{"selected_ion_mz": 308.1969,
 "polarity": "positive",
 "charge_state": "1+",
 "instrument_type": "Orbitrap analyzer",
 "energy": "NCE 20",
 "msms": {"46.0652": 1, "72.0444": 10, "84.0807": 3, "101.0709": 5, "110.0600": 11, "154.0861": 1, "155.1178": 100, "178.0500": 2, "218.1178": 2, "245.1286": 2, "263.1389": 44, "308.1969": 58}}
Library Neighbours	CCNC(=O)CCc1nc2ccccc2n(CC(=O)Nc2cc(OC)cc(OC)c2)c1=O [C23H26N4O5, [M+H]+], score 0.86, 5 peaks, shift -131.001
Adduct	[M+H]+
Candidate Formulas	C16H25N3O3 (+0.1 ppm), C14H27F2N3S (+0.8 ppm), C11H26ClN7O (+2.9 ppm), C10H26N7O2P (+3.5 ppm), C13H26FN3O4 (-3.6 ppm); 6 CHNOPSFCl formulas within 5 ppm
Formula	C16H25N3O3
Fragments	263.1389 C14H19N2O3+; 155.1178 C8H15N2O+; 110.0600 C6H8NO+; 101.0709 C4H9N2O+; 84.0807 C5H10N+; 72.0444 C3H6NO+
Smiles	COc1cc(NC2CCCN(C(=O)N(C)C)C2)cc(OC)c1
